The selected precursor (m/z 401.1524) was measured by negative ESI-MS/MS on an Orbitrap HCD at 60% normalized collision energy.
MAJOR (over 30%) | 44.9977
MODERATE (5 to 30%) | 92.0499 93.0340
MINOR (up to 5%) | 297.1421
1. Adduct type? [M+HCOO]-
2. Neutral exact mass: 356.1536
3. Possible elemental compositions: C11H24N4O9 (-0.4 ppm), C20H21FN2O3 (+1.6 ppm), C8H21F5N8S (+3.3 ppm); 35 CHNOPSFCl formulas within 5 ppm
4. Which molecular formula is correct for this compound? C20H21FN2O3
5. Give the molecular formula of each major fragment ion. 297.1421 C18H18FN2O-, 93.0340 C6H5O-, 92.0499 C6H6N-
6. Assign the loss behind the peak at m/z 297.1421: C3H4O4
7. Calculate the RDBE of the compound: 11
8. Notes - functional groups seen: amide; lactam; benzene ring; aryl fluoride
9. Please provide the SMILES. O=C(COc1ccccc1)NCC1CC(=O)N(Cc2ccc(F)cc2)C1
